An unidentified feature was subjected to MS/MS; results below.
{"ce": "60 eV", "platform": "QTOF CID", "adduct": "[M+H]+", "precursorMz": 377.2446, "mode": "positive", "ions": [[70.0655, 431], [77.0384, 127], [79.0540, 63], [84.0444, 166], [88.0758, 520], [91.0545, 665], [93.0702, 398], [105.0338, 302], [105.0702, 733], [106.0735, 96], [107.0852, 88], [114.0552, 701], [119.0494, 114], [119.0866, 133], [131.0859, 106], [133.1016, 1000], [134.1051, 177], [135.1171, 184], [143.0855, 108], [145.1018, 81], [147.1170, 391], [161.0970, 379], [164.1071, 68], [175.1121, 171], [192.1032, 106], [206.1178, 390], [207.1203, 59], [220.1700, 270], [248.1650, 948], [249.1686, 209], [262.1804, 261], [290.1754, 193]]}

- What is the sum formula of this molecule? C21H32N2O4
- Proposed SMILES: CC1(O)CN(C(=O)CC23CC4CC(C2)CC(C(=O)N2CC(C)(O)C2)(C4)C3)C1
